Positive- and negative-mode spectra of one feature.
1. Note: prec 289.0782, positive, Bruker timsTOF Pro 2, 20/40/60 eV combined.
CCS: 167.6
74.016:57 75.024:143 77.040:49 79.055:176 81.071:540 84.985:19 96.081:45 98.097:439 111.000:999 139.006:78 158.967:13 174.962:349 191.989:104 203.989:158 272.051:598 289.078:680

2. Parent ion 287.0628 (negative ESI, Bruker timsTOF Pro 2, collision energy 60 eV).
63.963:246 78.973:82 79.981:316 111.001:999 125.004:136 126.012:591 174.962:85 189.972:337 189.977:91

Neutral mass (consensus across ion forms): 288.0709 from 289.0782 as [M+H]+; 288.0701 from 287.0628 as [M-H]-
{"formula": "C12H17ClN2O2S", "fragments": "from the [M+H]+ precursor, 272.051 C12H15ClNO2S+, 174.962 C6H4ClO2S+, 111.000 C6H4Cl+, 98.097 C6H12N+, 81.071 C6H9+", "smiles": "NC1CCCCC1NS(=O)(=O)c1ccc(Cl)cc1"}
